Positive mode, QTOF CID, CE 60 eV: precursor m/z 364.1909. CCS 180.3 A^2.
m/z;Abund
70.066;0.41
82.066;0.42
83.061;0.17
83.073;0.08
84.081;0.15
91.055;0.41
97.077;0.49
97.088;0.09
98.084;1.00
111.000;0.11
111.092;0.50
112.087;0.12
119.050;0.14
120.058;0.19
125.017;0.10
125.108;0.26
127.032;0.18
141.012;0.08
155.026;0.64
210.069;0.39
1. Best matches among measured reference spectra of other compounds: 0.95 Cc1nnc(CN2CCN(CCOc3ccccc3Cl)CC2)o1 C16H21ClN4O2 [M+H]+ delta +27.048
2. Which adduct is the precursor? [M+H]+
3. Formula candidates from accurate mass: C23H25NO3 (+0.5 ppm), C16H25N7OS (-1.4 ppm), C18H26ClN5O (+2.9 ppm), C21H22FN5 (-6.3 ppm), C13H26ClF4N5 (+6.4 ppm); 47 CHNOPSFCl formulas within 10 ppm
4. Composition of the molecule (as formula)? C18H26ClN5O
5. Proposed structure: CCn1c(C)nnc1CN1CCN(CCOc2ccccc2Cl)CC1
